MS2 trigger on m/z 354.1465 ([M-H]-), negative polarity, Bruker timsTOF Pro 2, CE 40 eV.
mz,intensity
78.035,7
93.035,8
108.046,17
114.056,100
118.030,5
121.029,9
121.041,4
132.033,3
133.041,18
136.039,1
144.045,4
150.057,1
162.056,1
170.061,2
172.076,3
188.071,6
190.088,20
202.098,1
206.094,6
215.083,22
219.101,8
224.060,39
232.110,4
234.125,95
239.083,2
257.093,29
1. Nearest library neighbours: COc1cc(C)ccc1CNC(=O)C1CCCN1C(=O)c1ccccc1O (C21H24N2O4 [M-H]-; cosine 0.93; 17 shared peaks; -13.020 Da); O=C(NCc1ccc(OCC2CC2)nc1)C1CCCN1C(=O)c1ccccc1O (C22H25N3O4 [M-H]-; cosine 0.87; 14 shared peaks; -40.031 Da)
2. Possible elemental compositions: C19H21N3O4 (+1.6 ppm), C15H25F3NO3P (+3.8 ppm), C13H26ClN3O6 (+7.8 ppm); 59 CHNOPSFCl formulas within 10 ppm
3. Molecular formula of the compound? C19H21N3O4
4. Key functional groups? amide, phenol, methoxy, benzene ring, pyridine, pyrrolidine
5. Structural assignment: COc1ncccc1CNC(=O)C1CCCN1C(=O)c1ccccc1O
